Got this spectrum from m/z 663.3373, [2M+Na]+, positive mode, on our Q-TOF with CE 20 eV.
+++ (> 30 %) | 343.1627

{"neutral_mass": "320.1736", "formula": "C17H24N2O4"}
